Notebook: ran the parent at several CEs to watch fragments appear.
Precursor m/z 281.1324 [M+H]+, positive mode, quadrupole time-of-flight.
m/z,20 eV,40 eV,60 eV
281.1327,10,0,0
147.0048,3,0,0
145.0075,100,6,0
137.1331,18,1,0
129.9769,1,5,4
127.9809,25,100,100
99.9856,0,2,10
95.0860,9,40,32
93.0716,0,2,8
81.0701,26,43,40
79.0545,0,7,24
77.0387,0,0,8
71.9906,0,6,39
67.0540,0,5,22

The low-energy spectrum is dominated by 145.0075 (C4H5N2O2S+), the high-energy spectrum by 127.9809 (C4H2NO2S+).
formula: C14H20N2O2S
smiles: O=C(NC1CCCCC12CCCC2)c1csc(=O)[nH]1
